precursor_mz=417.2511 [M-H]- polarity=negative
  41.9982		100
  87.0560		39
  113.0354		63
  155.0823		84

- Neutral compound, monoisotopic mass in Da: 418.2580
- Formula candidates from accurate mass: C13H36FN8O4P (+0.6 ppm), C22H34N4O4 (+0.9 ppm), C17H37F3N4O2S (-1.3 ppm); 27 CHNOPSFCl formulas within 5 ppm
- Give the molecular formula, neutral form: C22H34N4O4
- Peak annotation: 155.0823 C7H11N2O2-, 113.0354 C4H5N2O2-, 87.0560 C3H7N2O-, 41.9982 CNO-
- What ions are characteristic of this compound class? 41.9982 = cyanate
- SMILES: CC=CC=CC=CC(=O)N(C)C(C(=O)NC(C)C(=O)N1CCCC1C(N)=O)C(C)C
- Instrument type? Orbitrap ID-X
- CE: NCE 60
